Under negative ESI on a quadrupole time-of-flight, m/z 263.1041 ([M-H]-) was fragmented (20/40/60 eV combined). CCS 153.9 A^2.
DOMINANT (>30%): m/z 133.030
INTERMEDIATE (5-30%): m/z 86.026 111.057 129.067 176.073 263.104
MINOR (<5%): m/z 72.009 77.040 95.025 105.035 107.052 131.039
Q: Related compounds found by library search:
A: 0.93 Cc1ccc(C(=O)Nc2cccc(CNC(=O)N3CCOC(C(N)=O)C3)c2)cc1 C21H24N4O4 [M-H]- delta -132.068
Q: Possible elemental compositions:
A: C13H22ClFS (-0.4 ppm), C13H16N2O4 (+1.4 ppm), C13H16F4O (-8.9 ppm); 17 CHNOPSFCl formulas within 10 ppm
Q: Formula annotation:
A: C13H16N2O4
Q: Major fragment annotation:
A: 176.073 C10H10NO2-; 133.030 C8H5O2-; 129.067 C5H9N2O2-; 111.057 C5H7N2O-; 86.026 C3H4NO2-
Q: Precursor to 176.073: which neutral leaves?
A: C3H5NO2
Q: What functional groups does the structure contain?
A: amide; phenol; benzene ring; morpholine
Q: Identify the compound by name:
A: 4-[2-(2-hydroxyphenyl)acetyl]morpholine-2-carboxamide
Q: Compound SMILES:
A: NC(=O)C1CN(C(=O)Cc2ccccc2O)CCO1
